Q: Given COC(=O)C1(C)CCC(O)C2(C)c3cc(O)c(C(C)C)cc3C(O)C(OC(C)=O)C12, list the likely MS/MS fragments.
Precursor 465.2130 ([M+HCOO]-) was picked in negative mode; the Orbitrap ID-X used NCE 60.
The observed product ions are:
mz,intensity
59.0138,32
172.0531,27
186.1050,11
187.1128,18
198.1047,5
200.0843,8
213.1282,6
214.0995,10
215.1073,100
239.1436,8
253.1225,23
283.1695,11
285.1486,7
341.1741,5
358.1768,20
359.1843,97
